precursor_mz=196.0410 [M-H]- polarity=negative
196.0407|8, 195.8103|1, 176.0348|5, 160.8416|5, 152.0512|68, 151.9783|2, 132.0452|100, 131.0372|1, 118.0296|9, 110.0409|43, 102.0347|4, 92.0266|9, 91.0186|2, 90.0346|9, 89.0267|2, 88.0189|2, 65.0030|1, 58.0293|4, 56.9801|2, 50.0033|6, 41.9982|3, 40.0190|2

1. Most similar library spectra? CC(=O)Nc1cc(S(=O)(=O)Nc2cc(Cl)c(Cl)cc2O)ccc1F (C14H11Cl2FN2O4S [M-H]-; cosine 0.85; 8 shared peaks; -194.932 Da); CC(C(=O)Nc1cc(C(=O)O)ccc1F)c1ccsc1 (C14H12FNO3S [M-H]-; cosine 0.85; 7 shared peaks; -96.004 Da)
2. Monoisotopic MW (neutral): 197.0488
3. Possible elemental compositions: C5H7N7S (-0.4 ppm), C4H9ClFN5O (+1.6 ppm), C7H10F3NS (-1.7 ppm), C9H8FNO3 (-2.8 ppm), C12H7NO2 (+3.0 ppm); 6 CHNOPSFCl formulas within 5 ppm
4. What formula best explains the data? C9H8FNO3
5. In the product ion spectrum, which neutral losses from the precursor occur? CO2 (carbon dioxide) to 152.0512
6. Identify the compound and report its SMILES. CC(=O)Nc1cc(C(=O)O)ccc1F
7. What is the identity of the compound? 3-acetamido-4-fluorobenzoic acid
8. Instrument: Orbitrap ID-X, MSn scans merged into one pseudo-MS2
9. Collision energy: stepped or merged NCE 20/30/40/60
